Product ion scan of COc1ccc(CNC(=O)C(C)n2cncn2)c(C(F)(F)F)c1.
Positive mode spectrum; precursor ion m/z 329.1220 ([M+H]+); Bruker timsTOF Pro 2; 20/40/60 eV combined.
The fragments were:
small [<5%]: m/z 109.0457 141.0522
medium [5-30%]: m/z 203.0688 232.0952
large [>30%]: m/z 189.0535 329.1228
